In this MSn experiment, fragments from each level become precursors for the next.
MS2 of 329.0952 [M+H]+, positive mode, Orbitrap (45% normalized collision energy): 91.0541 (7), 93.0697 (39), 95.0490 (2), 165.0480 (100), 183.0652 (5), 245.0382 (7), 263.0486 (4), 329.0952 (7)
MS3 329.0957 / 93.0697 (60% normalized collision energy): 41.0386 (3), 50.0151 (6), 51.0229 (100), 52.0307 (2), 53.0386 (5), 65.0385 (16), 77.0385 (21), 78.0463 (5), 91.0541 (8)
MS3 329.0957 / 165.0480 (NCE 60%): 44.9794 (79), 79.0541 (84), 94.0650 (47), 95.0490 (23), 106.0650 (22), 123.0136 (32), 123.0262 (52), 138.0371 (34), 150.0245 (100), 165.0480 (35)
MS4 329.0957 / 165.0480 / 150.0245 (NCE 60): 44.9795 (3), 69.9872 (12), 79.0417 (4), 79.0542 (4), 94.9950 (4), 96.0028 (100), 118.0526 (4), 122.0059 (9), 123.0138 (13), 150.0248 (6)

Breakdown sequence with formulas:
C17H17N2O3S+, minus C10H8N2O3S gives C7H9+
C17H17N2O3S+, minus C9H8O3 gives C8H9N2S+, minus CH3 gives C7H6N2S+
Formula:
C17H16N2O3S
In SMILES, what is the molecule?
Cc1ccc2nc(NC(=O)C3C4CC5OC(=O)C3C5C4)sc2c1
